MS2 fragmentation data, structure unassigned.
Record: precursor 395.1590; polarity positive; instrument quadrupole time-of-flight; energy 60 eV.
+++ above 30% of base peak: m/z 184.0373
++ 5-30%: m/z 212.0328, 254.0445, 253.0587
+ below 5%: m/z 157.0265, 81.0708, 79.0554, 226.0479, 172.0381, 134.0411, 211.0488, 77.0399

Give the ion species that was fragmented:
[M+H]+
So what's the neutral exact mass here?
394.1504
Determine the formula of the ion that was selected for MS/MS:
C20H22F3N2O3+
Fragment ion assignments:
254.0445 C12H7F3NO2+, 253.0587 C12H8F3N2O+, 212.0328 C10H5F3NO+, 184.0373 C9H5F3N+, 81.0708 C6H9+
Which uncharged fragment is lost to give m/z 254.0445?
C8H15NO
Write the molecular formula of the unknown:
C20H21F3N2O3
rdbe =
10
Functional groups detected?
amide, benzene ring, morpholine, trifluoromethyl
Assigned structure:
Cc1oc(-c2cccc(C(F)(F)F)c2)nc1C(=O)N1CCOC2(CCCC2)C1
